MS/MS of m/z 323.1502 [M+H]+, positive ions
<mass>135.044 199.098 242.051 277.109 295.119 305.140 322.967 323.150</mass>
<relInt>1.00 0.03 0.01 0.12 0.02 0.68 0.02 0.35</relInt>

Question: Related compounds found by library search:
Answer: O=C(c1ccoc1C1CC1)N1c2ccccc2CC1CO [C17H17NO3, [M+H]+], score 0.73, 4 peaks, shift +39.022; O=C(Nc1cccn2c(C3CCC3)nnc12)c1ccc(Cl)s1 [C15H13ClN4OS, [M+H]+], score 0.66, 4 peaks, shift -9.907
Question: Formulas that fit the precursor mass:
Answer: C18H18N4O2 (-0.2 ppm), C9H20FN8O2P (-0.5 ppm), C11H23F4N2O2P (-1.3 ppm), C13H21F3N4S (-3.0 ppm), C12H24Cl2N6 (-3.2 ppm); 21 CHNOPSFCl formulas within 5 ppm
Question: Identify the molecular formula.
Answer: C18H18N4O2
Question: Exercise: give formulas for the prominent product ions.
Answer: 305.140 C18H17N4O+; 277.109 C16H13N4O+; 199.098 C11H11N4+; 135.044 C8H7O2+
Question: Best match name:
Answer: N-{2-CYCLOBUTYL-[1,2,4]TRIAZOLO[1,5-A]PYRIDIN-8-YL}-2-METHOXYBENZAMIDE
Question: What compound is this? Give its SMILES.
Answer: COc1ccccc1C(=O)Nc1cccn2nc(C3CCC3)nc12
Question: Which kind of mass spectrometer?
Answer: Orbitrap ID-X
Question: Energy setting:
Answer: NCE 30
